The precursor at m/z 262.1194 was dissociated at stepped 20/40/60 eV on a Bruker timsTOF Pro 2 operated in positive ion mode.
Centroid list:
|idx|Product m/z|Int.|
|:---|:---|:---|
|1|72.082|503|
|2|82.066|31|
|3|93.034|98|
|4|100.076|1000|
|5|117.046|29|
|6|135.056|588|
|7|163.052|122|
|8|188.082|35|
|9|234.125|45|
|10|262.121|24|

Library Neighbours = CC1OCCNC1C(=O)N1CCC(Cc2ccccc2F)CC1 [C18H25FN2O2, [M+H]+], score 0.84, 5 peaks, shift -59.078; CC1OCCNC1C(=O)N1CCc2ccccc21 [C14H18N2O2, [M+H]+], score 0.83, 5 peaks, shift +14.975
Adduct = [M+H]+
Formula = C13H15N3O3
Fragments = 163.052 C8H7N2O2+, 135.056 C7H7N2O+, 100.076 C5H10NO+, 93.034 C6H5O+, 72.082 C4H10N+
Smiles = Oc1cccc(-c2noc(CNC3CCOC3)n2)c1
